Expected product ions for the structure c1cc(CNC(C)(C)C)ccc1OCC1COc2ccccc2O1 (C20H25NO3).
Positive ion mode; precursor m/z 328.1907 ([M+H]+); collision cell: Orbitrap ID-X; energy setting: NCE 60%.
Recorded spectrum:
STRONG (> 30 %): 91.054; 107.049; 109.028; 119.049; 121.028; 149.059
MEDIUM (5–30 %): 57.033; 121.064
WEAK (≤ 5 %): 81.033; 93.069; 103.054; 134.036
